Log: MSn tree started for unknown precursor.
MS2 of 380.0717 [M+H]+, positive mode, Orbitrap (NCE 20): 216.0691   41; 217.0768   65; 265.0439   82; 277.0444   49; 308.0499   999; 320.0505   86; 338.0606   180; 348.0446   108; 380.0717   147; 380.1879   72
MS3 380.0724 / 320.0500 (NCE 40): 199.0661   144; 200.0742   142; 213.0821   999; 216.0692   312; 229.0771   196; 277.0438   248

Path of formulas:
C16H15FN3O5S+, minus C2H4O2 gives C14H11FN3O3S+
Question: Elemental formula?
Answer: C16H14FN3O5S
Question: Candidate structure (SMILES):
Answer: COC(=O)CN1C(=O)N(c2ccc(C)c(F)c2)c2ncccc2S1(=O)=O
